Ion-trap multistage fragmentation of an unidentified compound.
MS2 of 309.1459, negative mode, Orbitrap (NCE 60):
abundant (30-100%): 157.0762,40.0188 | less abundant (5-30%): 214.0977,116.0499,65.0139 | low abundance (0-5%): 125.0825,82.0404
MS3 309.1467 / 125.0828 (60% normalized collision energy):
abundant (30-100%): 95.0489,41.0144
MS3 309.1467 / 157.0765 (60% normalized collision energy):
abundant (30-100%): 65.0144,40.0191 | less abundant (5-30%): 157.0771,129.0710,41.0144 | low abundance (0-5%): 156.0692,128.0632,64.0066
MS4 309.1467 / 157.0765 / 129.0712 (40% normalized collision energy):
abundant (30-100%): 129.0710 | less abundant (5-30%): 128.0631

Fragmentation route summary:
C16H17N6O-, minus C11H8N2O gives C5H9N4-
C16H17N6O-, minus C6H8N4O gives C10H9N2-, minus N2 gives C10H9-
Selected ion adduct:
[M-H]-
Formula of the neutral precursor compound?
C16H18N6O
Annotated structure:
Cc1ccc(-c2cc(C(=O)N(C)Cc3n[nH]c(C)n3)[nH]n2)cc1
